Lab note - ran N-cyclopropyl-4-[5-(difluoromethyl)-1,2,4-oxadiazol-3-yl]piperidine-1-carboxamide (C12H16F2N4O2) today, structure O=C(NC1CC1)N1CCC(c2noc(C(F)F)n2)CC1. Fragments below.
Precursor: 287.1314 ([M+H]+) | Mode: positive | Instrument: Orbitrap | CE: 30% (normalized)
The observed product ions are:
     Ion m/z    INTENSITY
    248.0844         0.33
    230.0739         1.00
    204.0945         0.08
    188.0631         0.06
    187.0679         0.23
    152.0819         0.28
    135.0554         0.08
    121.0208         0.05
    110.0601         0.59
    109.0761         0.15
    108.0682         0.05
    108.0445         0.06
     92.0495         0.13
     82.0651         0.24
     80.0495         0.05
     67.0542         0.32
